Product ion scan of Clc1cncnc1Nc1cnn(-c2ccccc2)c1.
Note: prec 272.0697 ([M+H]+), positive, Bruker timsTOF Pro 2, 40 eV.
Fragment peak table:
intense (30-100%): 218.049 209.083 183.079 182.072 170.072 155.061 142.017 116.050 115.006
moderate (5-30%): 245.060 117.057
CCS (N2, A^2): 167.0
